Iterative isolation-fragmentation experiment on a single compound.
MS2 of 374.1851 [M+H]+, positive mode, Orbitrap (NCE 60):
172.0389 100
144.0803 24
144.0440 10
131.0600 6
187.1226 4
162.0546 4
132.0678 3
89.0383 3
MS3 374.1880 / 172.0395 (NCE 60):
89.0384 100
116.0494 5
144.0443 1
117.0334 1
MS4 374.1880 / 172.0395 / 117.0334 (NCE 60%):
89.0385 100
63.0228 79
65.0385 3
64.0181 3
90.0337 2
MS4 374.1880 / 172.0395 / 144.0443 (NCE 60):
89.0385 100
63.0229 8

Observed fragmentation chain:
C23H24N3O2+, minus C13H18N2 gives C10H6NO2+, minus C2HNO gives C8H5O+
C23H24N3O2+, minus C13H18N2 gives C10H6NO2+, minus CO gives C9H6NO+
- Formula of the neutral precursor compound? C23H23N3O2
- Molecule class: Isoquinolones and derivatives
- Identify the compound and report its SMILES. CC(C)n1cc(C(=O)NCCc2c[nH]c3ccccc23)c2ccccc2c1=O
